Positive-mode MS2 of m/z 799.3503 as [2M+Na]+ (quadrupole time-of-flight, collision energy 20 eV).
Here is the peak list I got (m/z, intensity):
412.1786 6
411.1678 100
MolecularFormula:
C24H24N2O3
Main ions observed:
411.1678 C24H24N2NaO3+
